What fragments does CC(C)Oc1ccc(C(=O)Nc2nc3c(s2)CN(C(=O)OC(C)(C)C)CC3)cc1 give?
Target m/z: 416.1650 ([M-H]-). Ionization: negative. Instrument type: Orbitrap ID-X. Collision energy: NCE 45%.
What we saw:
150.9967 37 = C6H3N2OS- | 153.0363 38 = C6H7N3S- | 244.0300 60 = C12H8N2O2S- | 273.0564 15 | 287.0849 100 = C15H15N2O2S- | 316.1117 64 = C16H18N3O2S-.
